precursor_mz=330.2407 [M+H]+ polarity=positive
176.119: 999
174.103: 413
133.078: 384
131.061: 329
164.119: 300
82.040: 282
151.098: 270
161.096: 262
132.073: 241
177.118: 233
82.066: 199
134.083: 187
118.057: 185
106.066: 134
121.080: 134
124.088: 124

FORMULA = C17H27N7
RDBE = 8
SMILES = CN(C)c1ccc(C2CCCN2Cc2ncnn2C(C)(C)C)nn1
INSTRUMENT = Bruker timsTOF Pro 2
COLLISION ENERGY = 60 eV
CCS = 182.5
